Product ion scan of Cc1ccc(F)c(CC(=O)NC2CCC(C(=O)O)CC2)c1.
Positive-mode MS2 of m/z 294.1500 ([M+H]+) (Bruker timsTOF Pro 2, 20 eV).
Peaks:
81.071  8%
109.065  6%
123.061  13%
126.092  4%
127.076  5%
168.083  100%
248.146  19%
294.151  73%
